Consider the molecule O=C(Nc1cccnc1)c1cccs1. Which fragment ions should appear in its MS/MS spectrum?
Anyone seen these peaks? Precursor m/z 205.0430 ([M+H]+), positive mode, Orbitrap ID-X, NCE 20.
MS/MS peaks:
	96.044 [15]
	110.990 [5]
	121.039 [13]
	205.043 [100]
